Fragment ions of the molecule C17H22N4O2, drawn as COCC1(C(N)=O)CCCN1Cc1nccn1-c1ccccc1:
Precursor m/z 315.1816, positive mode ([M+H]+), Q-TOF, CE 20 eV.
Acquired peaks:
114.092 -- 9 = C6H12NO+
157.077 -- 100 = C10H9N2+
171.114 -- 13 = C8H15N2O2+
270.161 -- 46 = C16H20N3O+
315.182 -- 59 = C17H23N4O2+
